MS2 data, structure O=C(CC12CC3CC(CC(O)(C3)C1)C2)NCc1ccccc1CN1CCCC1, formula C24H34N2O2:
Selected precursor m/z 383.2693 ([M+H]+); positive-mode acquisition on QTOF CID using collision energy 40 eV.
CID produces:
383.2697   81 C24H35N2O2+, 365.2589   2 C24H33N2O+, 312.1961   28 C20H26NO2+, 174.1282   17 C12H16N+, 165.1277   3 C11H17O+, 151.1121   27 C10H15O+, 120.0810   100 C8H10N+, 105.0701   13 C8H9+, 93.0700   5 C7H9+
